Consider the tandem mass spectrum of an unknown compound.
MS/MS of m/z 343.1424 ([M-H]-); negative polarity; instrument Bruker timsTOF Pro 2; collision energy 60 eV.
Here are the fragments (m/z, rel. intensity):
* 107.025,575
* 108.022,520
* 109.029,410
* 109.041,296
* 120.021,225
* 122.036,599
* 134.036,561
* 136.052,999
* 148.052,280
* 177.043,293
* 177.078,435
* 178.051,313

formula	C17H20N4O4
smiles	COc1cccc(C(=O)N2CCN(c3cc(O)ncn3)CC2)c1OC
name	6-[4-(2,3-dimethoxybenzoyl)piperazin-1-yl]pyrimidin-4-ol
